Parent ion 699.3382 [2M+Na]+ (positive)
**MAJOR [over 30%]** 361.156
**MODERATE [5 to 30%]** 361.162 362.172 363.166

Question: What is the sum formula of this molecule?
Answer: C19H22N4O2
Question: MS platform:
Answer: Bruker timsTOF Pro 2
Question: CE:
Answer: 20 eV
Question: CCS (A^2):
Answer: 245.8
